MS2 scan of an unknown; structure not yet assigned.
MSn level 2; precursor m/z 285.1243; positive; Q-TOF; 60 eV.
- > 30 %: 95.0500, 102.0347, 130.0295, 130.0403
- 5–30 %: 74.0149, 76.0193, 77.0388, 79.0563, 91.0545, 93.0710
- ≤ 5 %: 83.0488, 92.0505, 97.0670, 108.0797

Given [M+H-H2O]+, one obtains M = 285.1243 + 17.0033 = 302.1276 Da.
We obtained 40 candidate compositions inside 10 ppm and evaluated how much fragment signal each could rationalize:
C9H18N8O2S +0.8 ppm, 100%
C16H18N2O4 +3.1 ppm, 100%
C10H19N6O3P +6.5 ppm, 100%
Coverage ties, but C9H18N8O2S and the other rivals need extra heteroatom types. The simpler C16H18N2O4 is right (+3.1 ppm; RDBE 9).
Can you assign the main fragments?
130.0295 C8H4NO+, loss of C8H13NO2
102.0347 C7H4N+, loss of C9H13NO3
95.0500 C6H7O+, loss of C10H10N2O2
79.0563 C6H7+, loss of C10H10N2O3
77.0388 C6H5+, loss of C10H12N2O3; phenyl
Substructures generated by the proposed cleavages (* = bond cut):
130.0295 *C(=O)c1ccc(C#N)cc1
102.0347 *c1ccc(C#N)cc1
95.0500 *C(*)C1CCOCC1
79.0563 *c1ccc(*)cc1
Thus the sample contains 3-[(4-cyanophenyl)formamido]-2-(oxan-4-yl)propanoic acid (C16H18N2O4), drawn as N#Cc1ccc(C(=O)NCC(C(=O)O)C2CCOCC2)cc1.
